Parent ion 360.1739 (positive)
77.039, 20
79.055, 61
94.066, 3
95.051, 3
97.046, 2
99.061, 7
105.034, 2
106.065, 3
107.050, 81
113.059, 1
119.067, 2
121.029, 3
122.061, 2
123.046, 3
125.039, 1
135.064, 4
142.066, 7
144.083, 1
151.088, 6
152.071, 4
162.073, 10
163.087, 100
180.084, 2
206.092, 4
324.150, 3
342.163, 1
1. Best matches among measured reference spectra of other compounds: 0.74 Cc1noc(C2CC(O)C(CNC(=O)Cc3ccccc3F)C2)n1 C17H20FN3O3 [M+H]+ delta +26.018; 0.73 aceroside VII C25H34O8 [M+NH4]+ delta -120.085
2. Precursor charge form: [M+H]+
3. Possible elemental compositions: C16H23F2N3O4 (+2.7 ppm), C13H27F2N3O4S (-6.7 ppm), C14H23ClFN7O (+8.2 ppm), C22H21N3O2 (+9.0 ppm); 63 CHNOPSFCl formulas within 10 ppm
4. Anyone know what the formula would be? C16H23F2N3O4
5. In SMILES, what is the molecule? n1c(C)noc1C1CC(O)C(CNC(=O)C(F)(F)C2CCOCC2)C1
6. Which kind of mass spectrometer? Bruker timsTOF Pro 2
7. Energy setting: 40 eV
8. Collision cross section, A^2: 176.6
